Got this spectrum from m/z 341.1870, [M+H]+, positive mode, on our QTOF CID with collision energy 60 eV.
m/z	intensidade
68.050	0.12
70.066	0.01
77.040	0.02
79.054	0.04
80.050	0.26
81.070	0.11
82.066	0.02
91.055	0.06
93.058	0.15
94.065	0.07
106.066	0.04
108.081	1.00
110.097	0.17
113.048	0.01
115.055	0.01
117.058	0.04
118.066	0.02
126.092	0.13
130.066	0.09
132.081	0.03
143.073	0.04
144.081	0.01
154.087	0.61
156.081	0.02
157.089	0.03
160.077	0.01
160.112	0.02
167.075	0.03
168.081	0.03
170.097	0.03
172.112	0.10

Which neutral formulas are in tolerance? C13H24N8OS (+1.0 ppm), C20H24N2O3 (+3.0 ppm), C18H21FN6 (-4.3 ppm); 41 CHNOPSFCl formulas within 10 ppm. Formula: C20H24N2O3. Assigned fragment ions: 154.087 C8H12NO2+; 110.097 C7H12N+; 108.081 C7H10N+; 93.058 C6H7N+; 80.050 C5H6N+. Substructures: carboxylic acid, amide, tertiary amine, benzene ring, pyrrolidine. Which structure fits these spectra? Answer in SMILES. O=C(O)C1CCC(C(=O)N2CC3(CCC3)c3ccccc32)N1C1CC1.
